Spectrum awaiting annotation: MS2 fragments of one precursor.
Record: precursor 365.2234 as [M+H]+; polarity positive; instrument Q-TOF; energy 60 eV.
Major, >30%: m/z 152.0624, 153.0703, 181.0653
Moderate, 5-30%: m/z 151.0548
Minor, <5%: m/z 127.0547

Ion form [M+H]+; neutral M computed as 365.2234 - 1.0073 = 364.2161.
Formula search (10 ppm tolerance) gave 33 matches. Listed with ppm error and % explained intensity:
C16H28N8S +1.0 ppm, 78%
C23H28N2O2 +2.9 ppm, 100%
C18H26F2N6 -7.1 ppm, 78%
C28H28 -8.2 ppm, 83%
Second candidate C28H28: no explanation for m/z 181.0653. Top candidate C23H28N2O2: C13H9O+.
Taking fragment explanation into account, C23H28N2O2 ranks highest (+2.9 ppm; RDBE 11).
Consistent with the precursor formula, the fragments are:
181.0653 C13H9O+, loss of C10H20N2O
153.0703 C12H9+, loss of C11H20N2O2
152.0624 C12H8+, loss of C11H21N2O2
151.0548 C12H7+, loss of C11H22N2O2
Everything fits O=C(c1ccccc1-c1ccccc1)N1CCCN(CC2CCCO2)CC1, a C23H28N2O2 molecule.
